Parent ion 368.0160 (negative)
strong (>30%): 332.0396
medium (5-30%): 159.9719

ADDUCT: [M+Cl]-
NEUTRAL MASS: 333.0469
FORMULA: C13H17Cl2N3OS
SMILES: S=C(NCCN1CCOCC1)Nc1ccc(Cl)c(Cl)c1
NAME: N-(3,4-dichlorophenyl)-N'-[2-(4-morpholinyl)ethyl]thiourea
INSTRUMENT: Orbitrap ID-X
COLLISION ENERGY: 20% (normalized)
